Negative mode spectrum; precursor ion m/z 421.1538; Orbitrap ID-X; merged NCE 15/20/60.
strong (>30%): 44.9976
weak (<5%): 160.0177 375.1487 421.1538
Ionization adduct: [M+HCOO]-. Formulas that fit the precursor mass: C20H25ClN2O3 (+0.6 ppm), C14H28F3N2O2PS (-1.4 ppm), C18H24N4O3S (-3.5 ppm), C10H26ClFN8O2S (-4.3 ppm); 47 CHNOPSFCl formulas within 5 ppm. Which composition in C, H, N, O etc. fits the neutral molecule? C18H24N4O3S. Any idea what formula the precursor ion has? C19H25N4O5S-. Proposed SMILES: Cn1cnc(S(=O)(=O)N2CCC(C(=O)NCCc3ccccc3)CC2)c1.
